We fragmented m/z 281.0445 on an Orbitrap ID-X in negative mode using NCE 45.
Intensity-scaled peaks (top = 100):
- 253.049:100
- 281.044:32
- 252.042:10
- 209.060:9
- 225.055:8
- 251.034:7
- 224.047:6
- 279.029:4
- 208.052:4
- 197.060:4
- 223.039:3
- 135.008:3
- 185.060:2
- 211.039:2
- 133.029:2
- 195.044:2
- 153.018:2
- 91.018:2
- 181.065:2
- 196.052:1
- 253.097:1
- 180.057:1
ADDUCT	[M-H]-
CANDIDATE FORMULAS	C11H11ClN4O3 (-0.7 ppm), C8H11F5O5 (-3.1 ppm), C16H10O5 (-3.7 ppm), C5H11F4N4O3P (+4.6 ppm); 28 CHNOPSFCl formulas within 5 ppm
FORMULA	C16H10O5
FRAGMENTS	253.049 C15H9O4-; 252.042 C15H8O4-; 209.060 C14H9O2-
NP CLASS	Shikimates and Phenylpropanoids / Isoflavonoids / Isoflavones
NAME	Pseudobaptigenin
SMILES	O=c1c(-c2ccc3c(c2)OCO3)coc2cc(O)ccc12
